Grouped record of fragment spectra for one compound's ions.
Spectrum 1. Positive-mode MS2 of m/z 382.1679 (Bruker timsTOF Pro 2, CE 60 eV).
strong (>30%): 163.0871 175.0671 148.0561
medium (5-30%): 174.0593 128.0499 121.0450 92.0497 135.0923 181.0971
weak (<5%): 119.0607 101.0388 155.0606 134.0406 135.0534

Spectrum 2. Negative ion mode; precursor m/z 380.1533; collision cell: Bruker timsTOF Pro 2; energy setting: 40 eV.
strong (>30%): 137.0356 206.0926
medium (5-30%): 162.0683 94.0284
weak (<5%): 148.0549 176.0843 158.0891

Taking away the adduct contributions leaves 381.1606 from 382.1679 as [M+H]+; 381.1606 from 380.1533 as [M-H]-.
Molecular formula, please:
C20H20FN5O2
Assign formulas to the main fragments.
from the [M-H]- precursor, 206.0926 C10H12N3O2-
Give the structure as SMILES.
c1(C(NC(=O)c2cc(N3CCOCC3)ccn2)c2ccc(F)cc2)ncc[nH]1
